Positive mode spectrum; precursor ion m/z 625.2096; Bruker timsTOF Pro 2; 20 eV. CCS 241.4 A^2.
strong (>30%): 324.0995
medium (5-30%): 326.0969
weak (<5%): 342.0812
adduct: [2M+Na]+
neutral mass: 301.1096
formula: C12H19N3O4S
